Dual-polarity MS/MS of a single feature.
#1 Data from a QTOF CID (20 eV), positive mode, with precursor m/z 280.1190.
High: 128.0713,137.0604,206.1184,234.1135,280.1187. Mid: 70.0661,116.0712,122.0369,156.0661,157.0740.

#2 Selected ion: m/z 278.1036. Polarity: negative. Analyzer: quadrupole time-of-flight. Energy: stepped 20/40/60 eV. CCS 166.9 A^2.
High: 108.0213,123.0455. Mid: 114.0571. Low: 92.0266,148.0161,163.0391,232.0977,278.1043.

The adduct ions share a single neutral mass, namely 279.1117 from 280.1190 as [M+H]+, 279.1109 from 278.1036 as [M-H]-.
{"formula": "C14H17NO5", "fragments": "from the [M-H]- precursor, 232.0977 C13H14NO3-, 123.0455 C7H7O2-, 114.0571 C5H8NO2-, 108.0213 C6H4O2-", "name": "1-[2-(2-methoxyphenoxy)acetyl]pyrrolidine-2-carboxylic acid", "smiles": "COc1ccccc1OCC(=O)N1CCCC1C(=O)O"}
